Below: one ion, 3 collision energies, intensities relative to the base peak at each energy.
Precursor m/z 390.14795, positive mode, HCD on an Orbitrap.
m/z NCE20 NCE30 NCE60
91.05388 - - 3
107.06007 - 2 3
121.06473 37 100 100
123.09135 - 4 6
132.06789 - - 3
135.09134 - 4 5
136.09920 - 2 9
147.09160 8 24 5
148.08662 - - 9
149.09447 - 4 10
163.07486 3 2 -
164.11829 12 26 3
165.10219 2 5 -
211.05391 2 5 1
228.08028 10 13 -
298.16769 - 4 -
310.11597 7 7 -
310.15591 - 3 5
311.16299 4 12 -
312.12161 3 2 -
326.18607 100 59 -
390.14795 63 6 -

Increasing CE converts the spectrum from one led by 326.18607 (C19H24N3O2+) to one led by 121.06473 (C8H9O+).
1. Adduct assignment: [M+H]+
2. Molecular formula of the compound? C19H23N3O4S
3. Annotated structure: c12cc(C)c(NC(=O)CCc3ccc(OC)cc3)cc1N(C)S(=O)(=O)N2C
